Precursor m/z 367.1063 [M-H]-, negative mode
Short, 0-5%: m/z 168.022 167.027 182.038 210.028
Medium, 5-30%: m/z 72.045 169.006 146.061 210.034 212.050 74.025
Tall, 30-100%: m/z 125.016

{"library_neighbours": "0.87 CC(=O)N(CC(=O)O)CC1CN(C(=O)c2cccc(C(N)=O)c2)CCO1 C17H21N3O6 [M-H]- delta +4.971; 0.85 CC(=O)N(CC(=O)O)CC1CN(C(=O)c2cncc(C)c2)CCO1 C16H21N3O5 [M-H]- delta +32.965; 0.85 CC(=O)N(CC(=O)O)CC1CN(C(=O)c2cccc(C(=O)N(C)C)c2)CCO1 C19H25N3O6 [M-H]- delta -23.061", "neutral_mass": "368.1139", "formula": "C17H21ClN2O5", "fragments": "168.022 C8H7ClNO-, 146.061 C9H8NO-, 125.016 C7H6Cl-, 74.025 C2H4NO2-, 72.045 C3H6NO-", "diagnostic_ions": "74.025 = glycinate", "smiles": "CC(=O)N(CC(=O)O)CC1CN(C(=O)c2ccc(Cl)c(C)c2)CCO1", "name": "2-(N-{[4-(4-chloro-3-methylbenzoyl)morpholin-2-yl]methyl}acetamido)acetic acid", "instrument": "Bruker timsTOF Pro 2", "collision_energy": "60 eV", "ccs": "181.5"}
